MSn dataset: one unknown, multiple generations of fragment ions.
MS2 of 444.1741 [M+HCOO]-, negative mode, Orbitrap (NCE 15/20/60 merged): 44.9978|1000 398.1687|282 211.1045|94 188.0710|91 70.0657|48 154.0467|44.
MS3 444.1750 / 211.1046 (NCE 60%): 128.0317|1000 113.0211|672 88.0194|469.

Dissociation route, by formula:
C23H24F2N3O4-, minus C12H11NO4 gives C11H13F2N2-
Formula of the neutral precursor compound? C22H23F2N3O2
What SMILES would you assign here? CN1CC(C(=O)N2CCCN(c3ccc(F)c(F)c3)CC2)c2ccccc2C1=O
Record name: 4-[4-(3,4-difluorophenyl)-1,4-diazepane-1-carbonyl]-2-methyl-1,2,3,4-tetrahydroisoquinolin-1-one
